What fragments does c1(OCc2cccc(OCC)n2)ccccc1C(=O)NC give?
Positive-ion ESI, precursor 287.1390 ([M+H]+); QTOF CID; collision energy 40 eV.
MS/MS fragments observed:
high (30-100%): 228.0664 [C13H10NO3+] / 210.0560 [C13H8NO2+] / 136.0764 [C8H10NO+] / 108.0450 [C6H6NO+] / 80.0500 [C5H6N+] | mid (5-30%): 202.0875 [C12H12NO2+] / 200.0717 [C12H10NO2+] / 184.0761 [C12H10NO+] / 182.0612 [C12H8NO+] / 172.0767 [C11H10NO+] / 154.0659 [C11H8N+] / 108.0813 [C7H10N+] / 93.0702 [C7H9+] / 92.0498 [C6H6N+] / 91.0545 [C7H7+] / 81.0338 / 77.0390 [C6H5+]
